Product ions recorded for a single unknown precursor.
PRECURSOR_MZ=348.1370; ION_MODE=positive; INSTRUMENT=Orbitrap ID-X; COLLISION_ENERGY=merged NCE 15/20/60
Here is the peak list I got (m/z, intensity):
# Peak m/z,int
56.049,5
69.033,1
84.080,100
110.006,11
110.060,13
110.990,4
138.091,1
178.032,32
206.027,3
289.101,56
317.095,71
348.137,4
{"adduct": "[M+H]+", "neutral_mass": "347.1304", "neutral_losses": "CH5N (methylamine) to 317.095", "formula": "C17H21N3O3S", "groups": "amide; piperidine; thiophene", "smiles": "CNC(=O)C1CCCCN1C(=O)Cc1nc(-c2ccsc2)oc1C"}
